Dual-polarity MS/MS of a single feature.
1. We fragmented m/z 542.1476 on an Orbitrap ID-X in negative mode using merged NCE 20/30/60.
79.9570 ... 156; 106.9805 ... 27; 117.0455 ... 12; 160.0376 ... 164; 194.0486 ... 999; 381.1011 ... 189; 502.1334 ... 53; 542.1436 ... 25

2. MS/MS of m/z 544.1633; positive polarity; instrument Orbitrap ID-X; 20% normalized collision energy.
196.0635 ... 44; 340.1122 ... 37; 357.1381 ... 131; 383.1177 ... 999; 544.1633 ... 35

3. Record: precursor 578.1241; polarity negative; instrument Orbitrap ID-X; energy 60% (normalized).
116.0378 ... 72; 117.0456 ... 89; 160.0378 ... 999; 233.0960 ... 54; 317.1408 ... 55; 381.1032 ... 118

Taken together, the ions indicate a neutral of 543.1549 from 542.1476 as [M-H]-; 543.1560 from 544.1633 as [M+H]+; 543.1547 from 578.1241 as [M+Cl]-.
Composition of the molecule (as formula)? C26H24F3N5O3S. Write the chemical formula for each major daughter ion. from the [M-H]- precursor, 502.1334 C26H21FN5O3S-; 160.0376 C7H5F3N-; 79.9570 O3S-. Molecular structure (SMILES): NS(=O)(=O)c1ccc(-n2nc(CCCNC(=O)Nc3ccc(C(F)(F)F)cc3)cc2-c2ccccc2)cc1. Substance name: PTUPB.
